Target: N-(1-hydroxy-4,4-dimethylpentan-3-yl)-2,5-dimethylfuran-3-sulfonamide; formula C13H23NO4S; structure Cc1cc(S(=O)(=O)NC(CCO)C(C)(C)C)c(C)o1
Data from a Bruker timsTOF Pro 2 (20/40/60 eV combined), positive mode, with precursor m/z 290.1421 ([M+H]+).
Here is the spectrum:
- BIG PEAKS (30-100%): 97.101, 115.111
- MID-SIZE PEAKS (5-30%): 69.070, 111.046, 159.011, 176.036
- SMALL PEAKS (0-5%): 112.076, 176.040
